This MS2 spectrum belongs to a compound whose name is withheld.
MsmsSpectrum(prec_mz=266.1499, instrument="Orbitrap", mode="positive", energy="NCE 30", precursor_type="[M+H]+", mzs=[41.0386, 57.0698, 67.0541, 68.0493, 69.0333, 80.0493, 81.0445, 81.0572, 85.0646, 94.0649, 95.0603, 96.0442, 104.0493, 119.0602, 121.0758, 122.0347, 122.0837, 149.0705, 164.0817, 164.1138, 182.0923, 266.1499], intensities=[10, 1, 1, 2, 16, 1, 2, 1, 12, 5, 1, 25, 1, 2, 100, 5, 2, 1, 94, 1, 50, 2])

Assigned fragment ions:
182.0923 C8H12N3O2+; 164.0817 C8H10N3O+; 121.0758 C7H9N2+; 96.0442 C5H6NO+; 94.0649 C6H8N+; 85.0646 C5H9O+; 69.0333 C4H5O+; 41.0386 C3H5+
Fragment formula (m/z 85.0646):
C5H9O+
Neutral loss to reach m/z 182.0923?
C5H8O
Neutral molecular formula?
C13H19N3O3
Calc. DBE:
6
Detected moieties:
amide; pyrazole
Structure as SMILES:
O=C(NOC1CCCCO1)C1CCCn2nccc21
